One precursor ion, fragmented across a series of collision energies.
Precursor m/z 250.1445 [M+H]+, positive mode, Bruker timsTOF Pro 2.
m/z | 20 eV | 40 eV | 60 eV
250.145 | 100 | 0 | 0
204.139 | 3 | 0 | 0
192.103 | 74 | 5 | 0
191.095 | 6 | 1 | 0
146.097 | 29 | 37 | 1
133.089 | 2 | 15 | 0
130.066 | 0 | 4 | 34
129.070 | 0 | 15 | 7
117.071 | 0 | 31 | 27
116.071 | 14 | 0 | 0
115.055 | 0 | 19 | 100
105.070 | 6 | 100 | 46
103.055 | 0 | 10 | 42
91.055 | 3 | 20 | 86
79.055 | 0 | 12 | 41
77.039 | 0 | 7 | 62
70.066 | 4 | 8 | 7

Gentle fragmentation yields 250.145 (C14H20NO3+) as the main ion, while stronger fragmentation makes 115.055 (C9H7+) the main ion.
1. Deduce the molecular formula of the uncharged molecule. C14H19NO3
2. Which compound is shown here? 2-(3,5-dimethyl-2-phenylmorpholin-4-yl)acetic acid
3. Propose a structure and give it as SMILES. CC1COC(c2ccccc2)C(C)N1CC(=O)O
